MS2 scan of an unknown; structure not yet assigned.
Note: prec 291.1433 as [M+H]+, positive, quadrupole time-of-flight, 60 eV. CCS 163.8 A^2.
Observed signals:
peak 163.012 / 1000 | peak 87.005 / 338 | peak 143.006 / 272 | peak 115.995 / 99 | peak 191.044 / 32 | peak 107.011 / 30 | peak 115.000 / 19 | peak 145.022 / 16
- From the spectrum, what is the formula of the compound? C12H17F3N4O
- What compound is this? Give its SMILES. CCn1ncc(C(=O)N2CCCNCC2)c1C(F)(F)F
